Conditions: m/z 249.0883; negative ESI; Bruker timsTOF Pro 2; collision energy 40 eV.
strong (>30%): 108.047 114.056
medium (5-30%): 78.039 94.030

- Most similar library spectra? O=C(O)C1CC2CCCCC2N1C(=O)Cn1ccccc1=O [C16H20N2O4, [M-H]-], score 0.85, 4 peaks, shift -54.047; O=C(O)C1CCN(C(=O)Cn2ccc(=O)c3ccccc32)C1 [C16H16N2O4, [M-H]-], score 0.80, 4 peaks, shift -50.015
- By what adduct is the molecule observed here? [M-H]-
- Possible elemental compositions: C12H14N2O4 (+0.9 ppm), C12H20ClFS (-1.0 ppm), C10H16F2N2OS (+1.7 ppm), C7H15ClN6O2 (+4.3 ppm), C13H15FN2S (+6.3 ppm); 15 CHNOPSFCl formulas within 10 ppm
- Give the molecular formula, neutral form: C12H14N2O4
- Which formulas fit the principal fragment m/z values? 114.056 C5H8NO2-; 108.047 C6H6NO-; 94.030 C5H4NO-
- RDB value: 7
- Identify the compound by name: 1-[2-(2-oxo-1,2-dihydropyridin-1-yl)acetyl]pyrrolidine-3-carboxylic acid
- Tentative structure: O=C(O)C1CCN(C(=O)Cn2ccccc2=O)C1
